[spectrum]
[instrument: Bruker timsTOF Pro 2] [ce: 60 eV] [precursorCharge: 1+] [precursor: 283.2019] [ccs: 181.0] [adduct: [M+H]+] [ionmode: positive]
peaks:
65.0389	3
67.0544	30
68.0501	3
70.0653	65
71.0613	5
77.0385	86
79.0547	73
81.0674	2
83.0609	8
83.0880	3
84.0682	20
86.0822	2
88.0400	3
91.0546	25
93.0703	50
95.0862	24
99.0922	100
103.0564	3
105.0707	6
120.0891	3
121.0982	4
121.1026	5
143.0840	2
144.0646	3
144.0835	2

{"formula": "C15H26N2O3", "smiles": "O=C(O)CN1CCN(C(=O)CCC2CCCCC2)CC1"}
